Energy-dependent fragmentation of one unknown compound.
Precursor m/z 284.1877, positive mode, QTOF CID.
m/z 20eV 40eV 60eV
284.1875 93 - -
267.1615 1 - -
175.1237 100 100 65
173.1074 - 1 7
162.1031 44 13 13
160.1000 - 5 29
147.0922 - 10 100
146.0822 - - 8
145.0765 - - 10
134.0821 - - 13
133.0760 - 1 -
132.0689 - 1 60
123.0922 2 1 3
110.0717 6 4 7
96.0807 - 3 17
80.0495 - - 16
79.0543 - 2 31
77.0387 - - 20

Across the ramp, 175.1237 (C11H15N2+) is the base peak at the low end and 147.0922 (C9H11N2+) at the high end.
Adduct	[M+H]+
Fragments	175.1237 C11H15N2+; 162.1031 C9H12N3+; 160.1000 C10H12N2+; 147.0922 C9H11N2+; 145.0765 C9H9N2+; 132.0689 C8H8N2+
Formula	C16H21N5
Smiles	Cc1cc(N2CCCC2c2nc3c([nH]2)CCCC3)ncn1
Name	2-[1-(6-methylpyrimidin-4-yl)pyrrolidin-2-yl]-4,5,6,7-tetrahydro-1H-1,3-benzodiazole
